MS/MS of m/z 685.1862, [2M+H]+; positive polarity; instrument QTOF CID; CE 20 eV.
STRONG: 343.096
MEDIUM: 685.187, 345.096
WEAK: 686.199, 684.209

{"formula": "C14H18N2O6S"}
